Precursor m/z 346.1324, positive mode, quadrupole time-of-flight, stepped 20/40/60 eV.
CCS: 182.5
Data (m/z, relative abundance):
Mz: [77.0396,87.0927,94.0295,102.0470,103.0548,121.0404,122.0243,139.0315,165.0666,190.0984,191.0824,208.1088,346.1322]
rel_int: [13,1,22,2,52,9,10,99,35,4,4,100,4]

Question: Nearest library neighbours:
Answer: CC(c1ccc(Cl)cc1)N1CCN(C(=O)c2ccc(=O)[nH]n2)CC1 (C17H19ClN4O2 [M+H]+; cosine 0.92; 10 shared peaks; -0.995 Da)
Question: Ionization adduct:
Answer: [M+H]+
Question: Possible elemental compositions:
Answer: C9H22ClFN7O2P (+1.8 ppm), C18H20ClN3O2 (+2.1 ppm), C10H25Cl2N7S (-5.2 ppm), C13H17F6N3O (-7.1 ppm); 67 CHNOPSFCl formulas within 10 ppm
Question: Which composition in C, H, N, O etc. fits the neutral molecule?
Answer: C18H20ClN3O2
Question: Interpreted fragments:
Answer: 208.1088 C10H14N3O2+; 139.0315 C8H8Cl+; 103.0548 C8H7+
Question: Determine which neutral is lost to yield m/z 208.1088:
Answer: C8H7Cl
Question: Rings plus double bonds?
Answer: 10
Question: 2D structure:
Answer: CC(c1ccc(Cl)cc1)N1CCN(C(=O)c2cccc(=O)[nH]2)CC1
